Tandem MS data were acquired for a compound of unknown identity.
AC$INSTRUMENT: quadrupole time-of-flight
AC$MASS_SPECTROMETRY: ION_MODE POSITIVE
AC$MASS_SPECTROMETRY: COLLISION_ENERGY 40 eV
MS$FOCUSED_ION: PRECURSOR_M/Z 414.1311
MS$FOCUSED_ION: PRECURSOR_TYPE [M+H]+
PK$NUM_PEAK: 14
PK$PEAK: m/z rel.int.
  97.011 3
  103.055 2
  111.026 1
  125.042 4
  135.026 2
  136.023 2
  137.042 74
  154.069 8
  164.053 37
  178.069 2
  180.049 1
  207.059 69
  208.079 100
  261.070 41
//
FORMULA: C21H23N3O2S2
SMILES: C1Cc2sccc2C(C)N1C(=O)CCn1cnc2sc3c(c2c1=O)CCCC3
